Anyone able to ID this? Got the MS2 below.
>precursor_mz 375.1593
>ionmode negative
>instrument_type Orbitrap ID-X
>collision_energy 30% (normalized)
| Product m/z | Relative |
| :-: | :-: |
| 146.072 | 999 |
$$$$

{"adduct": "[M+Cl]-", "formula": "C19H24N4O2", "smiles": "Cc1cc(NC(=O)NC2C3CCOC3C23CCCC3)cn2ccnc12"}
